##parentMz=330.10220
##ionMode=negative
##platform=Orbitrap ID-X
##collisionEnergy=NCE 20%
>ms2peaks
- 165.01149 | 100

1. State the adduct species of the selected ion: [M-H]-
2. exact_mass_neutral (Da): 331.1103
3. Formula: C15H17N5O2S
4. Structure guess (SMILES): n1(CC)nccc1C(=O)NCCn1c(C)nc2sccc2c1=O
